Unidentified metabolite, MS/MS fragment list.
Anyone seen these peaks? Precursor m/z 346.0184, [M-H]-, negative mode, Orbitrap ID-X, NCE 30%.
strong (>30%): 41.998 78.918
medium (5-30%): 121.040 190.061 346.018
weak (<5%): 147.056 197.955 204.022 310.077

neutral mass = 347.0269
precursor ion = C15H13BrN3O2-
fragments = 197.955 C7H5BrNO-, 190.061 C9H8N3O2-, 121.040 C6H5N2O-, 78.918 Br-, 41.998 CNO-
diagnostic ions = 78.918 = bromide; 41.998 = cyanate
formula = C15H14BrN3O2
rdbe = 10
groups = amide, benzene ring, pyridine, aryl bromide
smiles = c1ccc(Br)c(C(=O)NCCNC(=O)c2ccncc2)c1
name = N-{2-[(2-bromobenzoyl)amino]ethyl}isonicotinamide
